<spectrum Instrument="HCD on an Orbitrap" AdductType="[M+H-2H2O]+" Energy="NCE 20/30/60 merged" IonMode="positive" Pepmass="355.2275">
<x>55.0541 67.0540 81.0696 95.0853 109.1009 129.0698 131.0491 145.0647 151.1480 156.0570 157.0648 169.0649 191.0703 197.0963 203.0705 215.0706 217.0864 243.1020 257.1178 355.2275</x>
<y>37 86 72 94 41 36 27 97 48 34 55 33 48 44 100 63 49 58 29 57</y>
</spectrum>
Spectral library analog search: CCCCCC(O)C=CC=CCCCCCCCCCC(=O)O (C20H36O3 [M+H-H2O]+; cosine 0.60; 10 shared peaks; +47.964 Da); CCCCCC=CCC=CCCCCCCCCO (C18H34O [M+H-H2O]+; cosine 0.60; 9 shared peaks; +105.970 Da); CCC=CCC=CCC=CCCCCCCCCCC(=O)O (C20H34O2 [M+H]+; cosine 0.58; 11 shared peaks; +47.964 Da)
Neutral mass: 390.2406
Possible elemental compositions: C23H34O5 (+1.9 ppm), C18H35ClF4N2 (-2.9 ppm), C11H29F3N10O2 (-3.5 ppm); 19 CHNOPSFCl formulas within 5 ppm
Candidate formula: C23H34O5
Write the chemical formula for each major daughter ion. 243.1020 C15H15O3+; 215.0706 C13H11O3+; 203.0705 C12H11O3+; 157.0648 C11H9O+; 145.0647 C10H9O+; 95.0853 C7H11+; 81.0696 C6H9+; 67.0540 C5H7+
Ring/double-bond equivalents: 7
So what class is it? Benzenoids > Benzene and substituted derivatives > Phenoxyacetic acid derivatives
Structure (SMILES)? CCCCCC(O)CCC1C(O)CC2Cc3c(cccc3OCC(=O)O)CC21
Name: Treprostinil
